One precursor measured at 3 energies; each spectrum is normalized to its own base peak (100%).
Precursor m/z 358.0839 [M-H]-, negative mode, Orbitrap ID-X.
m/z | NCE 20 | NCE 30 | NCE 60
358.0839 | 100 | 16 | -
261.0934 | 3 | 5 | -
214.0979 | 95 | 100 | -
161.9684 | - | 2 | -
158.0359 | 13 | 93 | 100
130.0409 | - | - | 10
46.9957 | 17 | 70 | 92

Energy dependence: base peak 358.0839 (C15H15F3N3O2S-) at low CE -> 158.0359 (C8H4N3O-) at high CE.
fragments	214.0979 C12H12N3O-; 158.0359 C8H4N3O-; 46.9957 CH3S-
formula	C15H16F3N3O2S
smiles	CSCC(C)(C)C(=O)Nc1ccc(-c2noc(C(F)(F)F)n2)cc1
